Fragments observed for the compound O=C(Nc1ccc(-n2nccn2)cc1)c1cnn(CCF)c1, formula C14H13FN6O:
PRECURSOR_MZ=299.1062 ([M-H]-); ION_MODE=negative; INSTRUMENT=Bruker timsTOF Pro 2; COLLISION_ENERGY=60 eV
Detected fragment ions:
STRONG [>30%]:
91.031	93.046	113.053	159.067
MEDIUM [5-30%]:
66.036	67.030	105.046	105.048
